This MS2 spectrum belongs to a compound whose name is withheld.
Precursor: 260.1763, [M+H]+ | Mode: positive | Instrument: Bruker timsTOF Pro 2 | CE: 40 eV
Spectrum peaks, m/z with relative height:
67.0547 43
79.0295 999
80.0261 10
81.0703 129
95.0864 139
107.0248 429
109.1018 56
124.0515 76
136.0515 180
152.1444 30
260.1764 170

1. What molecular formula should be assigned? C15H21N3O
2. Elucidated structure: O=C(c1cnccn1)N1CCC2(CCCCC2)CC1
